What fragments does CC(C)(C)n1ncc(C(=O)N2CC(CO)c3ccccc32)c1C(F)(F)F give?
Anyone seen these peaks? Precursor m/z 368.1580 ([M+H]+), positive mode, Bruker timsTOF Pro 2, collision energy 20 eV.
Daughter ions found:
**+++ (above 30% of base peak)** 150.092 312.096
**++ (5-30%)** 132.081 163.012 368.159
**+ (below 5%)** 292.090
CCS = 178.9
